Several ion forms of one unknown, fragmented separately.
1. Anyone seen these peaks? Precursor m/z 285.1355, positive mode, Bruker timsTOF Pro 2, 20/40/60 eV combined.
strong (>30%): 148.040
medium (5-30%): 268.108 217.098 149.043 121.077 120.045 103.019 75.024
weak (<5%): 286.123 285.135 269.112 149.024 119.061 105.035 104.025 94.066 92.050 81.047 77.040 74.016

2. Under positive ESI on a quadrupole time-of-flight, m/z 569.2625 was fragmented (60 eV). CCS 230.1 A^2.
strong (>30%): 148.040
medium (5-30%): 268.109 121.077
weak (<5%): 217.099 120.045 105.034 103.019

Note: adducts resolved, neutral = 284.1282 from 285.1355 as [M+H]+, 284.1276 from 569.2625 as [2M+H]+.
What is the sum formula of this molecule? C15H16N4O2
Assigned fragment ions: from the [M+H]+ precursor, 268.108 C15H14N3O2+; 217.098 C12H13N2O2+; 148.040 C8H6NO2+; 120.045 C7H6NO+; 103.019 C7H3O+
Can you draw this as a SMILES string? NC(=O)c1ccc(C(=O)N2CCCC2c2cn[nH]c2)cc1
